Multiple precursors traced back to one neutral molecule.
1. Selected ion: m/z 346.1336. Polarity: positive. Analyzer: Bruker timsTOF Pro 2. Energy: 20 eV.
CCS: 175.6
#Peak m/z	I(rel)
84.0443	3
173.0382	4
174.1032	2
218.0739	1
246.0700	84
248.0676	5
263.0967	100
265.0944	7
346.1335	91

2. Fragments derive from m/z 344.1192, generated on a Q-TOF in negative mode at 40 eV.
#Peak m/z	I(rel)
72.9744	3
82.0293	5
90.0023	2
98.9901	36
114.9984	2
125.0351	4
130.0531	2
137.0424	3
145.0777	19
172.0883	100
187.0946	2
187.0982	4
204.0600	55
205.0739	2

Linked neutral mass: 345.1263 from 346.1336 as [M+H]+, 345.1265 from 344.1192 as [M-H]-
1. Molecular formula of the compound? C16H19N5O2S
2. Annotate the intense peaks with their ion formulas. from the [M+H]+ precursor, 263.0967 C12H15N4OS+; 246.0700 C12H12N3OS+; 173.0382 C6H9N2O2S+; 84.0443 C4H6NO+
3. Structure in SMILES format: N1CC(NC(=O)CSc2nncn2-c2ccccc2CC)CC1=O
